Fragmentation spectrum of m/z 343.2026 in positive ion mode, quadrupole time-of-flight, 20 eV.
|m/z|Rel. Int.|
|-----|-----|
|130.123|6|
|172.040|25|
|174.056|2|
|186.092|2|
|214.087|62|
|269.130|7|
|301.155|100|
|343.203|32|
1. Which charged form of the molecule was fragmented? [M+H]+
2. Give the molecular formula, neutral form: C20H26N2O3
3. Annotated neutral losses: C3H6 (propene) to 301.155
4. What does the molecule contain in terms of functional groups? amide, methoxy, benzene ring, pyridine, piperidine
5. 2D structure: CCCOc1nc2ccccc2cc1C(=O)N1CCCC(COC)C1
